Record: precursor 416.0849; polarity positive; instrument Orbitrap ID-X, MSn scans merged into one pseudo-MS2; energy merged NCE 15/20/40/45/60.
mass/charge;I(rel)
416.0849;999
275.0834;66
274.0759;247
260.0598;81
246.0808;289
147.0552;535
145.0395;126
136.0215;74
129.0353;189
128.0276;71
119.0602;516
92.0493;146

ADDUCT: [M+H]+
NEUTRAL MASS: 415.0773
CANDIDATE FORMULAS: C26H13N3OS (-0.7 ppm), C18H17N5O3S2 (+0.8 ppm), C22H16ClF2NO3 (-2.5 ppm); 121 CHNOPSFCl formulas within 5 ppm
FORMULA: C18H17N5O3S2
PRECURSOR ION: C18H18N5O3S2+
FRAGMENTS: 274.0759 C12H12N5OS+, 260.0598 C11H10N5OS+, 246.0808 C11H12N5S+, 92.0493 C6H6N+
SMILES: CCc1nnc2sc(-c3ccc(OC)c(NS(=O)(=O)c4ccccc4)c3)nn12
NAME: N-[5-(3-ethyl[1,2,4]triazolo[3,4-b][1,3,4]thiadiazol-6-yl)-2-methoxyphenyl]benzenesulfonamide
